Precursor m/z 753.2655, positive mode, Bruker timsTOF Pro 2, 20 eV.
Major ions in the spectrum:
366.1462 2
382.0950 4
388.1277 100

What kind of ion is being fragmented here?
[2M+Na]+
Neutral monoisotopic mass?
365.1376
Which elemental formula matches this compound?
C20H19N3O4
